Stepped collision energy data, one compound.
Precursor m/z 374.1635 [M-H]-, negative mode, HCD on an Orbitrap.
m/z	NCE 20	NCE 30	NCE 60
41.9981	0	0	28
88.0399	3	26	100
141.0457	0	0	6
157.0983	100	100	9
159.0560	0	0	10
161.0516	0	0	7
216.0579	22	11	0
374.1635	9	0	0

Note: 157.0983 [C7H13N2O2-] is the top peak at low CE, replaced by 88.0399 [C3H6NO2-] once the energy is high.
Question: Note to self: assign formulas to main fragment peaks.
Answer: 216.0579 C11H7FN3O-; 159.0560 C9H7N2O-; 157.0983 C7H13N2O2-; 88.0399 C3H6NO2-; 41.9981 CNO-
Question: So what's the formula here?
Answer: C18H22FN5O3
Question: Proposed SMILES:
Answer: COCC(=O)N1CCN(C(=O)NCc2ccc(-n3ccnc3)c(F)c2)CC1
